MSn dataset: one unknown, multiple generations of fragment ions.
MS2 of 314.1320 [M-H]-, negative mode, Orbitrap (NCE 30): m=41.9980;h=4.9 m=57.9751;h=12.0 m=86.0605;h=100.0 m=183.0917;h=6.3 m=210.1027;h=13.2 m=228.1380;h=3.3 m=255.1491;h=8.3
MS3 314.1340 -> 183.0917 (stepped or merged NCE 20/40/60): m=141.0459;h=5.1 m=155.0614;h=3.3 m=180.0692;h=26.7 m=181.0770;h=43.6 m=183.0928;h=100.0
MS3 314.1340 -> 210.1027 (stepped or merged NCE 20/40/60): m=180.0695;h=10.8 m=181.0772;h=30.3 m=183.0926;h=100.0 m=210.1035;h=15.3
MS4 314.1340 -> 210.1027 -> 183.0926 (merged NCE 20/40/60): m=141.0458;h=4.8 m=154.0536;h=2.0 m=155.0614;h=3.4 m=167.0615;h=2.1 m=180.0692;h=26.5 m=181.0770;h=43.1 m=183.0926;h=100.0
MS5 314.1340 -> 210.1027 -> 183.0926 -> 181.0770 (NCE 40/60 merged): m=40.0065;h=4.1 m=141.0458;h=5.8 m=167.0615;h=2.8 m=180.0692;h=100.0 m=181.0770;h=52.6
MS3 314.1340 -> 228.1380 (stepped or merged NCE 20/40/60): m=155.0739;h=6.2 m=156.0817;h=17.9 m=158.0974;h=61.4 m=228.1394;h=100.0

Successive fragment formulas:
C17H20N3OS- -(C5H9NOS)-> C12H11N2-
Q: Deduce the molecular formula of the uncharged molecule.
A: C17H21N3OS
Q: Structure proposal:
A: CCCC(=O)NC(=S)Nc1ccc(C2(C#N)CCCC2)cc1
Q: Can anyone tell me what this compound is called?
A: N-{[4-(1-cyanocyclopentyl)phenyl]carbamothioyl}butanamide
